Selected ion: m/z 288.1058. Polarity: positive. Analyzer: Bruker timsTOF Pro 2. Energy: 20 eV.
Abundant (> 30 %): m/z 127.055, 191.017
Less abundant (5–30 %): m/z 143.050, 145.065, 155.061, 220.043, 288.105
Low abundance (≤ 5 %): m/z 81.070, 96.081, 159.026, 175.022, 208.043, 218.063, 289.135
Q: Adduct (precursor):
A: [M+H-H2O]+
Q: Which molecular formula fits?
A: C16H19NO3S
Q: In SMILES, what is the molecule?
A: C1CCC(CNS(=O)(=O)c2cccc3ccccc23)C1O
Q: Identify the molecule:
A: N-[(2-hydroxycyclopentyl)methyl]naphthalene-1-sulfonamide
